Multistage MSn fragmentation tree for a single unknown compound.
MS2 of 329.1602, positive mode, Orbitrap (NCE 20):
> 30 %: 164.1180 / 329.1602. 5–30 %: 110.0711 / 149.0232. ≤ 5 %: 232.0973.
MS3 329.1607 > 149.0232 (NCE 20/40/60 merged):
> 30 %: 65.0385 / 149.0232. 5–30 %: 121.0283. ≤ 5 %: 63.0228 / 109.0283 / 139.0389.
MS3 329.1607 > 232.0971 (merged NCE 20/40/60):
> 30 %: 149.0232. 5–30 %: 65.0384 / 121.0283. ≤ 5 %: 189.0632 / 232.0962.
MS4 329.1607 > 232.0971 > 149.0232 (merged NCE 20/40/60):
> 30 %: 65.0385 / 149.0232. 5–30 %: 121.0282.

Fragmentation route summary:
C17H21N4O3+ -(C9H16N4)-> C8H5O3+
C17H21N4O3+ -(C4H7N3)-> C13H14NO3+ -(C5H9N)-> C8H5O3+
Q: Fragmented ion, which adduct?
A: [M+H]+
Q: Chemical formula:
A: C17H20N4O3
Q: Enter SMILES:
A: Cc1cc(N2CCC(NC(=O)c3ccc4c(c3)OCO4)CC2)n[nH]1
